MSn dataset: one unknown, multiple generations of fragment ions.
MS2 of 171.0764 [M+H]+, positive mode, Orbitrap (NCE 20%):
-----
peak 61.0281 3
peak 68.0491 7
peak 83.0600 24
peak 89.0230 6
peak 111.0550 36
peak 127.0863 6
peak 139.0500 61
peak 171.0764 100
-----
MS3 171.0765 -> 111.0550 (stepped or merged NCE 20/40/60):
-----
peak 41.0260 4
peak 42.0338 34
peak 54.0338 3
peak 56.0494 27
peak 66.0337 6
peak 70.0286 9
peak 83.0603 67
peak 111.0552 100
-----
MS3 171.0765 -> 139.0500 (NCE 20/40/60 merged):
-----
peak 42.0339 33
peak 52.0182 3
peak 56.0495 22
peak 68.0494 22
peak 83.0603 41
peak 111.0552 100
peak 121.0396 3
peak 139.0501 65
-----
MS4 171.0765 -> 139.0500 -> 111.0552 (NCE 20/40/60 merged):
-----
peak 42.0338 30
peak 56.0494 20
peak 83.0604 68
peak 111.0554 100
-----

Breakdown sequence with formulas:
C7H11N2O3+ -(C2H4O2)-> C5H7N2O+
C7H11N2O3+ -(CH4O)-> C6H7N2O2+ -(CO)-> C5H7N2O+
So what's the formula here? C7H10N2O3. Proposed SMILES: COC(C(=O)O)c1cnn(C)c1.
